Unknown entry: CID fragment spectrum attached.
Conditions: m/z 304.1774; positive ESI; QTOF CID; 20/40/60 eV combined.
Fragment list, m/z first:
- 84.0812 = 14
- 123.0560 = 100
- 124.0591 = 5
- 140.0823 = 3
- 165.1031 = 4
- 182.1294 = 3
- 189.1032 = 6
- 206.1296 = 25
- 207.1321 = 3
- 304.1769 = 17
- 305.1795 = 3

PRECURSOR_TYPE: [M+H]+. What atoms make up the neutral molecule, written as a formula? C15H21N5O2. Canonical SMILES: Cc1[nH]nc(C(=O)NC2CCCC2Oc2cnn(C)c2)c1C.
